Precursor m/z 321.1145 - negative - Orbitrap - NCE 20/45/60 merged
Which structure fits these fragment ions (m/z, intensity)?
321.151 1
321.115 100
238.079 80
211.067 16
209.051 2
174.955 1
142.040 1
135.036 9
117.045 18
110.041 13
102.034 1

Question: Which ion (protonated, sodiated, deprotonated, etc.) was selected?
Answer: [M-H]-
Question: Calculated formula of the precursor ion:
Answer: C18H14FN4O-
Question: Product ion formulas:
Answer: 238.079 C14H9FN3-, 110.041 C6H5FN-
Question: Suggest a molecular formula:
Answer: C18H15FN4O
Question: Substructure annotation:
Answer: amide; aniline nitrogen; benzene ring; pyrimidine; aryl fluoride
Question: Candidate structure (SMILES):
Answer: O=C(NC1CC1)c1nc(Nc2ccc(F)cc2)c2ccccc2n1
